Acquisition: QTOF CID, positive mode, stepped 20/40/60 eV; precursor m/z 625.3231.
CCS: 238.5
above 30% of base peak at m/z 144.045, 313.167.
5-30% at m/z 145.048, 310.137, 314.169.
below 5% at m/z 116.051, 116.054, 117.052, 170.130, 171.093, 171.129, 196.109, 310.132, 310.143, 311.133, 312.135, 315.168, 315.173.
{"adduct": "[2M+H]+", "formula": "C17H20N4O2", "precursor_ion": "C34H41N8O4+", "smiles": "O=C(c1ccc2[nH]ccc2c1)N1CCCC(N2CCNC2=O)C1"}
